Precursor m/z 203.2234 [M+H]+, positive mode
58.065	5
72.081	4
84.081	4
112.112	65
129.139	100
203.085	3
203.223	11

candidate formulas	C10H26N4 (+1.9 ppm)
formula	C10H26N4
precursor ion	C10H27N4+
fragments	129.139 C7H17N2+, 112.112 C7H14N+, 84.081 C5H10N+, 72.081 C4H10N+, 58.065 C3H8N+
name	spermine
smiles	NCCCNCCCCNCCCN
instrument	Orbitrap ID-X
collision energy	NCE 20%
